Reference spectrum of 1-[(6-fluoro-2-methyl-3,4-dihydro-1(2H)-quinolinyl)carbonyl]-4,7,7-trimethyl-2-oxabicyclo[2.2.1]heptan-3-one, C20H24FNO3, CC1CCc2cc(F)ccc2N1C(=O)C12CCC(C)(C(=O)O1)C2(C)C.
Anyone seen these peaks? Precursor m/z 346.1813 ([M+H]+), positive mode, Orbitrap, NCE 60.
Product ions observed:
150.0346:100
164.0502:91
164.0866:42
109.1007:36
136.0553:31
83.0851:23
55.0540:22
150.0709:17
67.0538:15
107.0852:13
97.1007:11
192.0813:6
137.0955:6
146.0397:5
69.0696:5
190.0663:5
122.0399:4
230.0973:4
124.0553:4
240.0382:4
